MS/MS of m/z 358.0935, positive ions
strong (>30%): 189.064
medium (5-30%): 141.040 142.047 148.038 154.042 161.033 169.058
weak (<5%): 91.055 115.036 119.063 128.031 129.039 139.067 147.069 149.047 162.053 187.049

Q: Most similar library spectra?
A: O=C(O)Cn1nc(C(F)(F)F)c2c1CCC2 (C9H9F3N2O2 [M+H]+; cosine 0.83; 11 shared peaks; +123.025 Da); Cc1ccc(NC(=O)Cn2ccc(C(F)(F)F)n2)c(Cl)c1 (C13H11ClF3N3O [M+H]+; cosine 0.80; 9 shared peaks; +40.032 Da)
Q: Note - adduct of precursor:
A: [M+H]+
Q: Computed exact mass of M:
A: 357.0856
Q: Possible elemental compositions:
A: C16H15ClF3N3O (+1.8 ppm), C15H20Cl2F3NO (-3.3 ppm), C10H16F5NO7 (+4.3 ppm), C10H14F3N5O6 (-9.5 ppm); 101 CHNOPSFCl formulas within 10 ppm
Q: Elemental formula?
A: C16H15ClF3N3O
Q: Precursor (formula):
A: C16H16ClF3N3O+
Q: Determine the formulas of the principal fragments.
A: 189.064 C8H8F3N2+; 169.058 C8H7F2N2+; 161.033 C6H4F3N2+; 154.042 C8H9ClN+
Q: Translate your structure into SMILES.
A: Cc1ccc(Cl)cc1NC(=O)Cn1nc(C(F)(F)F)c2c1CCC2
Q: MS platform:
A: Bruker timsTOF Pro 2
Q: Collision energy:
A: 40 eV
Q: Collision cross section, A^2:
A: 179.6
